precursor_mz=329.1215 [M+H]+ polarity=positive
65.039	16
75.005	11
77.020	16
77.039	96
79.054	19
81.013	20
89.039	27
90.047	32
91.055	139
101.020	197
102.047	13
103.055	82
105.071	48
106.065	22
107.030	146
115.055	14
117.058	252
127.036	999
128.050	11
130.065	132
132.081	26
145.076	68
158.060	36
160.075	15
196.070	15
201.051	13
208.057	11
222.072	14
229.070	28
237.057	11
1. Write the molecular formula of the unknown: C17H14F2N4O
2. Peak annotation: 127.036 C7H5F2+, 107.030 C7H4F+, 91.055 C7H7+, 77.039 C6H5+
3. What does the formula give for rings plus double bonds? 12
4. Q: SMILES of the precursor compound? Cc1cccc(-n2cc(C(=O)NCc3cc(F)ccc3F)nn2)c1
5. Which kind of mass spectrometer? Bruker timsTOF Pro 2
6. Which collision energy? 60 eV
7. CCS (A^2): 182.9
